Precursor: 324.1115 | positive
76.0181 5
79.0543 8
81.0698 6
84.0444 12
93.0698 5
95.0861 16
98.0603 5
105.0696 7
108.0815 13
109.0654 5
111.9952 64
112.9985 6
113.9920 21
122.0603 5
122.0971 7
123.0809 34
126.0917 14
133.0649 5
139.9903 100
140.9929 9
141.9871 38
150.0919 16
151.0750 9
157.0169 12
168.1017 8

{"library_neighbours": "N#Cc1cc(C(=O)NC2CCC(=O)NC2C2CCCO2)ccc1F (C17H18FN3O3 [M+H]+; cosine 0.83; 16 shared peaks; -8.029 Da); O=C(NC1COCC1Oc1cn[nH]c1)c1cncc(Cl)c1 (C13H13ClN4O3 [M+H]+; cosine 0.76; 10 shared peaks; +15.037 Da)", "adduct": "[M+H]+", "neutral_mass": "323.1037", "candidate_formulas": "C15H18ClN3O3 (+1.7 ppm), C9H18F4N3O3P (+6.3 ppm), C10H18FN5O4S (-6.6 ppm), C13H17ClF3N3O (+9.3 ppm); 55 CHNOPSFCl formulas within 10 ppm", "formula": "C15H18ClN3O3", "groups": "amide; lactam; pyridine; aryl chloride", "smiles": "O=C1CCC(NC(=O)c2cncc(Cl)c2)C(C2CCCO2)N1", "name": "5-chloro-N-[6-oxo-2-(oxolan-2-yl)piperidin-3-yl]pyridine-3-carboxamide", "instrument": "Bruker timsTOF Pro 2", "collision_energy": "40 eV", "ccs": "181.2"}
